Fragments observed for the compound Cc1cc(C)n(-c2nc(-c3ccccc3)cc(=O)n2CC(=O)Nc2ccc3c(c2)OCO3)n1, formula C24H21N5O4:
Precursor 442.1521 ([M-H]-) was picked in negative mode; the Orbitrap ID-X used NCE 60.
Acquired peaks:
95.061 6 C5H7N2-
120.056 30
169.040 7 C10H5N2O-
265.109 100 C15H13N4O-
